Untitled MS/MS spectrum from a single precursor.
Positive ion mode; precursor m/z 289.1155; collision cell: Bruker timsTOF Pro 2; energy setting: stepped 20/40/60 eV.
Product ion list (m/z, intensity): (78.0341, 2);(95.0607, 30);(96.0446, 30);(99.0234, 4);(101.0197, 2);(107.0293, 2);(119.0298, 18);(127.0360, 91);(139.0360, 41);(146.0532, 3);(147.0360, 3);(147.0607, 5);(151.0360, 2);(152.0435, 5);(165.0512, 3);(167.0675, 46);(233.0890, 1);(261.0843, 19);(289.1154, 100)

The [M+H]+ assignment implies a neutral mass of 289.1155 - 1.0073 = 288.1082 Da.
Got 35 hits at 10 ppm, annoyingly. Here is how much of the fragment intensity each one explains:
C13H15F3N2O2 -1.2 ppm, 97%
C16H14F2N2O +2.8 ppm, 100%
C13H18F2N2OS -8.9 ppm, 91%
The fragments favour C16H14F2N2O (+2.8 ppm; RDBE 10).
Formulas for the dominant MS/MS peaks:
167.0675 C10H9F2+, loss of C6H6N2O
139.0360 C8H5F2+, loss of C8H10N2O
127.0360 C7H5F2+, loss of C9H10N2O
96.0446 C5H6NO+, loss of C11H9F2N
95.0607 C5H7N2+, loss of C11H8F2O
The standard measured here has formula C16H14F2N2O and structure O=C(Nc1ccncc1)C1(c2ccc(F)cc2F)CCC1.
